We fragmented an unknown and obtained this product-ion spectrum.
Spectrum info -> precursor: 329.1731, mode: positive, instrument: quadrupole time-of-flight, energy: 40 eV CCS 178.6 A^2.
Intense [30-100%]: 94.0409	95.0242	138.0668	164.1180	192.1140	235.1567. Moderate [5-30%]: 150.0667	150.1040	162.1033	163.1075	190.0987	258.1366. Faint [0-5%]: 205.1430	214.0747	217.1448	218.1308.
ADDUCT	[M+H]+
FRAGMENTS	235.1567 C12H19N4O+; 192.1140 C10H14N3O+; 190.0987 C10H12N3O+; 164.1180 C9H14N3+; 150.0667 C7H8N3O+; 138.0668 C6H8N3O+; 95.0242 C4H3N2O+; 94.0409 C4H4N3+
FORMULA	C16H20N6O2
RDBE	10
GROUPS	amide; aniline nitrogen; morpholine; pyrrolidine; pyrazole; pyrimidine
NAME	4-(1H-pyrazole-3-carbonyl)-2-[2-(pyrrolidin-1-yl)pyrimidin-4-yl]morpholine
SMILES	O=C(c1cc[nH]n1)N1CCOC(c2ccnc(N3CCCC3)n2)C1
